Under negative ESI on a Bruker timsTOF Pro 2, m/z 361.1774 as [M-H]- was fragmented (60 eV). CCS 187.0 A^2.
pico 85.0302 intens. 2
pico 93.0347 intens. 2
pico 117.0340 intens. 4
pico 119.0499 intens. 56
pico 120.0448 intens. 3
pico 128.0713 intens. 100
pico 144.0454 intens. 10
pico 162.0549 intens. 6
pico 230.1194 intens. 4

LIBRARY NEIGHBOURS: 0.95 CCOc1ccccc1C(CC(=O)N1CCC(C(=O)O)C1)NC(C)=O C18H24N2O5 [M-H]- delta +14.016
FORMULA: C19H26N2O5
PRECURSOR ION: C19H25N2O5-
FRAGMENTS: 230.1194 C14H16NO2-, 162.0549 C9H8NO2-, 144.0454 C9H6NO-, 128.0713 C6H10NO2-, 119.0499 C8H7O-
SMILES: CCOc1ccccc1C(CC(=O)N1CCC(C)(C(=O)O)C1)NC(C)=O
